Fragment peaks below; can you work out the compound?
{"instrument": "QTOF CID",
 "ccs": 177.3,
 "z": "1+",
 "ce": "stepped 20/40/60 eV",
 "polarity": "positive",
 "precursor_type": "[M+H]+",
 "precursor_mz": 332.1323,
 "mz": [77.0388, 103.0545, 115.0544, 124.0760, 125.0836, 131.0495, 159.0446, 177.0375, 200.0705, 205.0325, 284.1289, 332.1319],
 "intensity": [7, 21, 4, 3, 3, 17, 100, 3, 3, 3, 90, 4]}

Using [M+H]+, the arithmetic 332.1323 - 1.0073 gives 331.1250 Da for M.
formula_candidates=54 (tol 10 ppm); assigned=C18H21NO3S; error=+2.4 ppm; rdbe=9
Assigned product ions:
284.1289 C17H18NO3+, loss of methanethiol (CH4S)
205.0325 C11H9O2S+, loss of C7H13NO
200.0705 C12H10NO2+, loss of C6H12OS
159.0446 C10H7O2+, loss of C8H15NOS
131.0495 C9H7O+, loss of C9H15NO2S
125.0836 C7H11NO+, loss of C11H11O2S
115.0544 C9H7+, loss of C9H15NO3S
103.0545 C8H7+, loss of C10H15NO3S
77.0388 C6H5+, loss of C12H17NO3S; phenyl
Annotation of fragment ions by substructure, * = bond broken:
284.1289 *Cc1c(C(=O)N2CCOC3CCCC32)oc2ccccc12
205.0325 *C(=O)c1oc2ccccc2c1CSC
159.0446 *Cc1c(C(*)=O)oc2ccccc12
131.0495 *Cc1c(*)oc2ccccc12
Match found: C18H21NO3S / CSCc1c(C(=O)N2CCOC3CCCC32)oc2ccccc12
